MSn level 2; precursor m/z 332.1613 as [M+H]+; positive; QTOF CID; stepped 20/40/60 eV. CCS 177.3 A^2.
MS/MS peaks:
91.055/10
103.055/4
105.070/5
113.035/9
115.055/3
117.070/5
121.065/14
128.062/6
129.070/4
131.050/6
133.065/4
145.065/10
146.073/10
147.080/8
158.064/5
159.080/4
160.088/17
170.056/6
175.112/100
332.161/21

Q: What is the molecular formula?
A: C17H21N3O4
Q: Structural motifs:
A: amide; methoxy; benzene ring; pyrrolidine
Q: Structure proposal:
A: CC1CC(c2cccc(OC)c2)N(C(=O)Cn2nc(C)oc2=O)C1
Q: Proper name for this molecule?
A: 3-{2-[2-(3-methoxyphenyl)-4-methylpyrrolidin-1-yl]-2-oxoethyl}-5-methyl-2,3-dihydro-1,3,4-oxadiazol-2-one
